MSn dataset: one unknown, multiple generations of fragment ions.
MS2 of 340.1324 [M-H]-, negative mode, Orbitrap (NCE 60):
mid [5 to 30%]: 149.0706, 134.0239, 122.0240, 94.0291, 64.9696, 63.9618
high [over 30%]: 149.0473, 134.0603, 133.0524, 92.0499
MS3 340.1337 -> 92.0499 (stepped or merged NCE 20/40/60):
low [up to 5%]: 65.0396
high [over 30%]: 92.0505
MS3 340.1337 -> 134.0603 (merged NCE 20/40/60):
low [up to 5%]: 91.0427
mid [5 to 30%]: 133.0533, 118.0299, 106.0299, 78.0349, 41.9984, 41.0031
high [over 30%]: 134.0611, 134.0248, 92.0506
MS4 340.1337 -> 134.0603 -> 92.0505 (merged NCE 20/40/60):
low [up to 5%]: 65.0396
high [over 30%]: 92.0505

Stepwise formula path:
C15H22N3O4S- -(C9H16N2O4S)-> C6H6N-
C15H22N3O4S- -(C7H14N2O3S)-> C8H8NO- -(C2H2O)-> C6H6N-
Molecular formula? C15H23N3O4S
Proposed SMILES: C1COCCN1CCCNS(=O)(=O)c1ccc(NC(C)=O)cc1
